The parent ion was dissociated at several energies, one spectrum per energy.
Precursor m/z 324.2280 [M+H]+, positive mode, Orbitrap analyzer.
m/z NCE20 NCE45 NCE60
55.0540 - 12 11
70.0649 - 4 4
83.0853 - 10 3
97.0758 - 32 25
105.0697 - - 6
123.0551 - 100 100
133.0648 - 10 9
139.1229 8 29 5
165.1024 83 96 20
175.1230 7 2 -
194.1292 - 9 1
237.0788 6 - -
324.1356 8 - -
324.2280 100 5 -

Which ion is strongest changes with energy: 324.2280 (C17H30N3O3+) at the low end, 123.0551 (C6H7N2O+) at the high end.
1. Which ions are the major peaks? 165.1024 C9H13N2O+, 139.1229 C8H15N2+, 123.0551 C6H7N2O+, 97.0758 C5H9N2+, 55.0540 C4H7+
2. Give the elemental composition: C17H29N3O3
3. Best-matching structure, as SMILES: CCCn1nc(C)c(C(=O)NCC(CC)(CC)C(=O)OC)c1C
